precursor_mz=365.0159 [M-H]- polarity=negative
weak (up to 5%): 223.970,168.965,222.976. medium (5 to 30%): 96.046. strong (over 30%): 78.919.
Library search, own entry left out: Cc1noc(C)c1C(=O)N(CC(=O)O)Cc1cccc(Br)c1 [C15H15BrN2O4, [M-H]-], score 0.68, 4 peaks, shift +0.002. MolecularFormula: C15H15BrN2O4. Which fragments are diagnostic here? 78.919 = bromide. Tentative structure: Cc1nc(C)c(C(=O)N(CC(=O)O)Cc2cccc(Br)c2)o1. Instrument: Bruker timsTOF Pro 2. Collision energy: 40 eV. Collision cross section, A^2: 181.9.
